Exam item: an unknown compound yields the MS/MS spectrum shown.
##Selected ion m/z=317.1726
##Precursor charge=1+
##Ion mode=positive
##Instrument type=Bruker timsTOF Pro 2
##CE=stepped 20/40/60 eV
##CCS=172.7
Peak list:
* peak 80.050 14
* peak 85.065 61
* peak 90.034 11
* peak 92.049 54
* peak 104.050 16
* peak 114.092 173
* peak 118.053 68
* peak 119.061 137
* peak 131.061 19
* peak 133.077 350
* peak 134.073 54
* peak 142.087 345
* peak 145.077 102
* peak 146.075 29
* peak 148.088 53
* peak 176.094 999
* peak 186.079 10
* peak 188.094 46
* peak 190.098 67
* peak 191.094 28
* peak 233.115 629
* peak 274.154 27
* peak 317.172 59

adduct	[M+H]+
formula	C15H20N6O2
smiles	Cn1nnnc1-c1cccc(NC(=O)CNC(=O)C(C)(C)C)c1
